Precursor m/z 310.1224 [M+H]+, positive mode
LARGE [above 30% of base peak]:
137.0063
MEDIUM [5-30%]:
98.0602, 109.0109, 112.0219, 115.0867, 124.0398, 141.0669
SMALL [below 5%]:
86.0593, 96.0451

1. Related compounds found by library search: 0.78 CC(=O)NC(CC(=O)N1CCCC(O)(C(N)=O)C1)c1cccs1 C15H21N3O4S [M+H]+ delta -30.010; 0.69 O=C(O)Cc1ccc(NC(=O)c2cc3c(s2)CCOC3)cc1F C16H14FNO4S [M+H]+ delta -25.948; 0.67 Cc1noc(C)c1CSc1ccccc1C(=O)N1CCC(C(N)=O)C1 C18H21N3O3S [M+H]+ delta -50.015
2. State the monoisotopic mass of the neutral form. 309.1147
3. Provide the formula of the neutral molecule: C14H19N3O3S
4. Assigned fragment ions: 137.0063 C7H5OS+, 109.0109 C6H5S+, 98.0602 C5H8NO+
5. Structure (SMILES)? c1ccc(C(CC(=O)N2CCC(C(N)=O)C2)NC(C)=O)s1
6. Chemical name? 1-[3-acetamido-3-(thiophen-2-yl)propanoyl]pyrrolidine-3-carboxamide
7. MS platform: Bruker timsTOF Pro 2
8. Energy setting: 40 eV
9. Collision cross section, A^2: 255.2
